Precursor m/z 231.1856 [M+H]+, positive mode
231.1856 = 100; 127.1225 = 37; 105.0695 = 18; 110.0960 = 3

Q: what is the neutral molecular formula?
C15H22N2
Identify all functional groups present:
secondary amine; tertiary amine; benzene ring; piperidine
Structure, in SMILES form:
c1(C(C)NC2CN3CCC2CC3)ccccc1
Which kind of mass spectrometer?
Orbitrap ID-X
Collision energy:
NCE 20
